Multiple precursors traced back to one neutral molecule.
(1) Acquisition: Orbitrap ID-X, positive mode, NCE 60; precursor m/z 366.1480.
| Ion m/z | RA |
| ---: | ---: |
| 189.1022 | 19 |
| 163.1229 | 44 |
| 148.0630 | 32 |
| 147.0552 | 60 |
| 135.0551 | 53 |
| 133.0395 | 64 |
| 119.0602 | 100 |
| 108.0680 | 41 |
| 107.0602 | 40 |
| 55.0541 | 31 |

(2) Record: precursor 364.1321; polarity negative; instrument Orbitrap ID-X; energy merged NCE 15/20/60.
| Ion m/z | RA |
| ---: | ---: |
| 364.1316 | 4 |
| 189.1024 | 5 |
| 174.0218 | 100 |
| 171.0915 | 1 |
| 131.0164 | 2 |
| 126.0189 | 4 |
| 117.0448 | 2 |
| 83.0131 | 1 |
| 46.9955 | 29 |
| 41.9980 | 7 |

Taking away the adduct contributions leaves 365.1407 from 366.1480 as [M+H]+; 365.1394 from 364.1321 as [M-H]-.
{"formula": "C17H23N3O4S", "fragments": "from the [M-H]- precursor, 189.1024 C11H13N2O-, 174.0218 C6H8NO3S-, 126.0189 C5H4NO3-, 46.9955 CH3S-, 41.9980 CNO-", "smiles": "CSCCC(NC(=O)N1c2ccccc2NC(=O)C1C(C)C)C(=O)O"}
